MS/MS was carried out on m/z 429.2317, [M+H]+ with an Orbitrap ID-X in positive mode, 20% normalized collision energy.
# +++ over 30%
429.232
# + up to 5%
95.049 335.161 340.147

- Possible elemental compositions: C23H32N4O2S (-0.4 ppm), C15H36N6O4S2 (+1.1 ppm), C18H32F4N4OS (+2.6 ppm); 51 CHNOPSFCl formulas within 5 ppm
- MolecularFormula: C23H32N4O2S
- Which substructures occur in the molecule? amide; methoxy; benzene ring; piperidine
- Propose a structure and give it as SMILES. COCCCNC(=O)C1CCN(c2ccc(Sc3ccc(C(C)C)cc3)nn2)CC1
- Name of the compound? N-(3-METHOXYPROPYL)-1-(6-{[4-(PROPAN-2-YL)PHENYL]SULFANYL}PYRIDAZIN-3-YL)PIPERIDINE-4-CARBOXAMIDE
